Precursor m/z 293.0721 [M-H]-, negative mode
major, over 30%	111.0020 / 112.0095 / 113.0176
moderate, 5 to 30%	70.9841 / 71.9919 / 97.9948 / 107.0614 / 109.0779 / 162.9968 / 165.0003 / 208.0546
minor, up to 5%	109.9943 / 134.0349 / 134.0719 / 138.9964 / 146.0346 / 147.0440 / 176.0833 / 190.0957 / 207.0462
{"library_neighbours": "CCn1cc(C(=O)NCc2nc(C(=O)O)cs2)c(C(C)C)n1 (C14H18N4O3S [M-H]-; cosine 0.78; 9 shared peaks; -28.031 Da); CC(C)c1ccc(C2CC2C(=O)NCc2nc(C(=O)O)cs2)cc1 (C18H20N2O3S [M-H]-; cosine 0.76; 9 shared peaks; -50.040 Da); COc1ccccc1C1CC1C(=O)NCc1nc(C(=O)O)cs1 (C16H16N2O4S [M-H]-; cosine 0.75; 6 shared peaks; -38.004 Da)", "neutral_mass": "294.0787", "formula": "C12H14N4O3S", "smiles": "c1nn(CCC)cc1C(=O)NCc1nc(C(=O)O)cs1", "name": "2-{[(1-propyl-1H-pyrazol-4-yl)formamido]methyl}-1,3-thiazole-4-carboxylic acid", "instrument": "Bruker timsTOF Pro 2", "collision_energy": "40 eV", "ccs": "166.7"}
